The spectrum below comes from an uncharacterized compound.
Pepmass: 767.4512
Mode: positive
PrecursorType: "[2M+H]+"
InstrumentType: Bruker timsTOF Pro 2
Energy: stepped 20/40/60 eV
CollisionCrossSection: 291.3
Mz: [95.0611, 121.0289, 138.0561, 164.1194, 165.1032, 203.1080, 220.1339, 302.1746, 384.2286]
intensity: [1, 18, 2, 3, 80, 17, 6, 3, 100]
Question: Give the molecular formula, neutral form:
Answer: C22H29N3O3
Question: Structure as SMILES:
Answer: Cn1cc(C2OCCCC2NC(=O)c2ccc(OC3CCCCC3)cc2)cn1
Question: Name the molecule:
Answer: 4-(cyclohexyloxy)-N-[(2R,3S)-2-(1-methyl-1H-pyrazol-4-yl)oxan-3-yl]benzamide
